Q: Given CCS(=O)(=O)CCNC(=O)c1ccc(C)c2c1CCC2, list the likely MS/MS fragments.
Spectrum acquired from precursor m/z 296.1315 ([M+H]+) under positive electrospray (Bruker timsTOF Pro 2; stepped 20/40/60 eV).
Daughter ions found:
91.054 (26), 115.055 (8), 116.062 (16), 129.070 (6), 131.086 (27), 159.081 (100)
Collision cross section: 168.9
